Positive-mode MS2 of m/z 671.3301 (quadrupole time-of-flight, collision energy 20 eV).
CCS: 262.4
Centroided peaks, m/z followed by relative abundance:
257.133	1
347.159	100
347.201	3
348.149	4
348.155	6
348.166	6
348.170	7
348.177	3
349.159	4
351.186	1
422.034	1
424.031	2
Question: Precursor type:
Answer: [2M+Na]+
Question: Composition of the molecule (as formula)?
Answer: C17H20N6O
Question: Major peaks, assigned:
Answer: 347.159 C17H20N6NaO+
